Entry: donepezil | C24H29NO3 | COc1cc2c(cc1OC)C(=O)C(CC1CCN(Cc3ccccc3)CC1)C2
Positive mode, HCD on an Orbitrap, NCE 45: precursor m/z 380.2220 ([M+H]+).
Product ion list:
#mz	norm. int.
91.0538	100
151.0749	5
172.1118	3
243.1378	8
288.1595	2
